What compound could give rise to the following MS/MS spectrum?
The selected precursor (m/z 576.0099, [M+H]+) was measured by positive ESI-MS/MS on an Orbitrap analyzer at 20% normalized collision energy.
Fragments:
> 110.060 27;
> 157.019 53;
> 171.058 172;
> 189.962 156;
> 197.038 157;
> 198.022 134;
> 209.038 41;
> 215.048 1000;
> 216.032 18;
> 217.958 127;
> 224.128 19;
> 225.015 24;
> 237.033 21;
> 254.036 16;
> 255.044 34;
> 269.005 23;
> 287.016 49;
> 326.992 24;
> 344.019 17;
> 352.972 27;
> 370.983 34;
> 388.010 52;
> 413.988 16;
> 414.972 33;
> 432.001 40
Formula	C17H17N7O8S4
Name	cefotetan
Smiles	C1(C(=O)O)=C(CSc2nnnn2C)CSC2N1C(=O)C2(NC(=O)C1SC(=C(C(N)=O)C(=O)O)S1)OC
